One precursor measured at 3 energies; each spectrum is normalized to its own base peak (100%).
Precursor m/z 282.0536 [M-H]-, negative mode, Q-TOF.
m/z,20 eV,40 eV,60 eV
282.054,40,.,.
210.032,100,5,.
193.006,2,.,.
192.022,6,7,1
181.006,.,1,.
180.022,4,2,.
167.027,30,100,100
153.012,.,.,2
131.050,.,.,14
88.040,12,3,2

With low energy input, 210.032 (C10H9ClNO2-) is the prominent product ion; with high energy input, 167.027 (C9H8ClO-) is.
formula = C13H14ClNO4
smiles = C(=O)(NCCC(=O)O)C1COc2ccc(Cl)cc2C1
